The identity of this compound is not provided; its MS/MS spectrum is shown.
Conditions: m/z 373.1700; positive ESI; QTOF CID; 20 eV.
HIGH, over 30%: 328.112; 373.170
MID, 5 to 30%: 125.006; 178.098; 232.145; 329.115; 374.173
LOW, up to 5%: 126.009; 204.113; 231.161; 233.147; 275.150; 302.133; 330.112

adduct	[M+H]+
formula	C19H24N4O2S
smiles	CCNC(=O)c1ccc(N2CCC(NC(=O)c3ccc(C)s3)CC2)nc1
